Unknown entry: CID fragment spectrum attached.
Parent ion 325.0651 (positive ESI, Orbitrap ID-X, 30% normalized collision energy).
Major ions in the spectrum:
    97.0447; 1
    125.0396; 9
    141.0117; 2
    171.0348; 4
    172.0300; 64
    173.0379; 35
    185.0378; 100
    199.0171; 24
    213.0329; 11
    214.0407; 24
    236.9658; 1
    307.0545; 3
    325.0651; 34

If [M+H]+ is correct, the neutral compound is 325.0651 - 1.0073 = 324.0578 Da.
Taking C14H13FN2O4S from the 49 candidates at 5 ppm (-0.6 ppm error, RDBE 9).
Product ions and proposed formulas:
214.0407 C8H10N2O3S+, loss of C6H4FO
213.0329 C8H9N2O3S+, loss of C6H5FO
199.0171 C7H7N2O3S+, loss of C7H7FO
185.0378 C7H9N2O2S+, loss of C7H5FO2
173.0379 C6H9N2O2S+, loss of C8H5FO2
172.0300 C6H8N2O2S+, loss of C8H6FO2
125.0396 C7H6FO+, loss of C7H8N2O3S
The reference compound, C(=O)(COc1ccccc1F)Nc1nc(C)c(C(=O)OC)s1, has the formula C14H13FN2O4S.
